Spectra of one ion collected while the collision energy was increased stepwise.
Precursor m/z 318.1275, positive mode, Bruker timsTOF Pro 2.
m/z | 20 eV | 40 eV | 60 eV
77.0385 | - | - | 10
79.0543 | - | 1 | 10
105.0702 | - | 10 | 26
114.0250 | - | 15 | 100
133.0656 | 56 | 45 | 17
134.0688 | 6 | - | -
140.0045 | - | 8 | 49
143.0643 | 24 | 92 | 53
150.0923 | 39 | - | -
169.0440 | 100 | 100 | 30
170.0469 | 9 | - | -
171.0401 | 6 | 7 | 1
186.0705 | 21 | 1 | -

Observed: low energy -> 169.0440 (C7H9N2OS+) base peak; high energy -> 114.0250 (C4H6N2S+) base peak.
adduct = [M+H]+
fragments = 186.0705 C7H12N3OS+; 169.0440 C7H9N2OS+; 150.0923 C9H12NO+; 143.0643 C6H11N2S+; 140.0045 C5H4N2OS+; 133.0656 C9H9O+; 114.0250 C4H6N2S+; 105.0702 C8H9+
formula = C16H19N3O2S
smiles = CCCc1csc(NC(=O)NC2c3ccccc3CC2O)n1
